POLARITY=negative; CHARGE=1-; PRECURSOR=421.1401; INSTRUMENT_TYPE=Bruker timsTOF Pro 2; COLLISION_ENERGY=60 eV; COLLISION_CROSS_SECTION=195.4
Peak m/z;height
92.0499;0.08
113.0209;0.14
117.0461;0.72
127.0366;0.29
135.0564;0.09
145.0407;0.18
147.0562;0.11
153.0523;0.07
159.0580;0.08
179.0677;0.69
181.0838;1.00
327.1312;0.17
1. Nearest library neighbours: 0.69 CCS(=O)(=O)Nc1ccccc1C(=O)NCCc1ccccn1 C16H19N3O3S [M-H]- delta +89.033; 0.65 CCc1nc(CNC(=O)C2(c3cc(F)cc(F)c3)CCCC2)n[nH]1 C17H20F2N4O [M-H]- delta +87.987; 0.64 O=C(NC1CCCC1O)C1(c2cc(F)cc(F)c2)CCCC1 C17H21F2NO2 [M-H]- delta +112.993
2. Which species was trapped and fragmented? [M-H]-
3. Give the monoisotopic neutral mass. 422.1476
4. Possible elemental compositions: C21H24F2N2O3S (-0.5 ppm), C32H19F (+0.7 ppm), C16H27F5N2OS2 (-2.7 ppm), C22H25F2O4P (+3.6 ppm), C13H29ClFN4O6P (-5.6 ppm); 203 CHNOPSFCl formulas within 10 ppm
5. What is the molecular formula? C21H24F2N2O3S
6. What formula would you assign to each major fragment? 181.0838 C11H11F2-; 179.0677 C11H9F2-; 117.0461 C7H5N2-
7. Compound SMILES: CCS(=O)(=O)Nc1ccccc1C(=O)N1CCC(Cc2ccc(F)c(F)c2)CC1
8. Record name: N-(2-{4-[(3,4-difluorophenyl)methyl]piperidine-1-carbonyl}phenyl)ethane-1-sulfonamide
